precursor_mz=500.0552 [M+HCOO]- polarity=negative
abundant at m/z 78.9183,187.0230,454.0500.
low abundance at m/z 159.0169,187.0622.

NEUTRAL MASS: 455.0569
FORMULA: C18H17BrF3N5O
FRAGMENTS: 454.0500 C18H16BrF3N5O-; 187.0230 C6H2F3N4-; 78.9183 Br-
NEUTRAL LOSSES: CH2O2 (formic acid from the adduct) to 454.0500
SMILES: FC(F)(F)c1nnc2ccc(NCC3(c4cccc(Br)c4)CCOCC3)nn12
INSTRUMENT: Orbitrap ID-X
COLLISION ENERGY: merged NCE 15/20/60
